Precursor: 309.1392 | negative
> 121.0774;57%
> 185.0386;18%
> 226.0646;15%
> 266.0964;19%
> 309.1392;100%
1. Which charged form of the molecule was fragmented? [M-H]-
2. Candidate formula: C14H22N4O2S
3. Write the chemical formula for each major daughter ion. 266.0964 C12H16N3O2S-; 226.0646 C9H12N3O2S-; 185.0386 C7H9N2O2S-; 121.0774 C7H9N2-
4. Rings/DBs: 6
5. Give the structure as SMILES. C1CC2(C1)C(N)CC2NS(=O)(=O)c1cnn(CC2CC2)c1
6. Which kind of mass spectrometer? Bruker timsTOF Pro 2
7. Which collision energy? stepped 20/40/60 eV
8. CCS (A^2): 178.3
